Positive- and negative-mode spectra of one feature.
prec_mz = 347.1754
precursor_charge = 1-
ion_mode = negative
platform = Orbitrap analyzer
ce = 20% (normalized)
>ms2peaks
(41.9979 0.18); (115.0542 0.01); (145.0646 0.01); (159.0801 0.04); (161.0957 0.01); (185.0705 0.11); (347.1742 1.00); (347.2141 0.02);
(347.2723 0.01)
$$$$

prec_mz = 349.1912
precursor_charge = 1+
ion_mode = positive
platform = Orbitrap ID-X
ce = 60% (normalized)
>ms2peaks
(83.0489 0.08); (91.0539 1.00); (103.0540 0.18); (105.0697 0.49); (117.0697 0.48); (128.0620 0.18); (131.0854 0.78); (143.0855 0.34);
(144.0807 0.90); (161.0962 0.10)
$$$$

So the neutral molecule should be 348.1827 from 347.1754 as [M-H]-; 348.1839 from 349.1912 as [M+H]+.
1. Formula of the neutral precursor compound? C22H24N2O2
2. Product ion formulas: from the [M+H]+ precursor, 144.0807 C10H10N+, 131.0854 C10H11+, 117.0697 C9H9+, 105.0697 C8H9+, 91.0539 C7H7+
3. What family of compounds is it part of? Indoles and derivatives / Indoles
4. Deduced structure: O1CCC(C(=O)NCCc2c[nH]c3ccccc23)(c2ccccc2)CC1
